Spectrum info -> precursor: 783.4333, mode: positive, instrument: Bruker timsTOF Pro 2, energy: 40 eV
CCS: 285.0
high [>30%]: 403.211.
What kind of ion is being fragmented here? [2M+Na]+. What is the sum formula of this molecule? C22H28N4O2. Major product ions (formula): 403.211 C22H28N4NaO2+.
